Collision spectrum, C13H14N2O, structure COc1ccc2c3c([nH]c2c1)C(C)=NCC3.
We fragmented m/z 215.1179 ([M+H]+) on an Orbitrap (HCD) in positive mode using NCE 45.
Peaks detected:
42.0336:4 68.0491:22 131.0726:3 143.0727:3 155.0727:3 159.0675:12 167.0727:3 172.0753:5 172.0992:37 174.0910:95 183.0676:5 185.0707:4 198.0911:12 199.0863:3 200.0941:100 215.1178:89
